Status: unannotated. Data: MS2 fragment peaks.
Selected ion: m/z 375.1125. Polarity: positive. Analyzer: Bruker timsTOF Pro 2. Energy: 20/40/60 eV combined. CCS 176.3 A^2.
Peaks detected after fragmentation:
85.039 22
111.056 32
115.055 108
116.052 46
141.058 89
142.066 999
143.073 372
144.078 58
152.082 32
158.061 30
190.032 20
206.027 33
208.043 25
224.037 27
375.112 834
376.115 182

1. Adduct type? [M+H]+
2. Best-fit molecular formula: C17H18N4O4S
3. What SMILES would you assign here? Cc1nnc(C2CN(S(=O)(=O)c3ccc(C)c4ncccc34)CCO2)o1
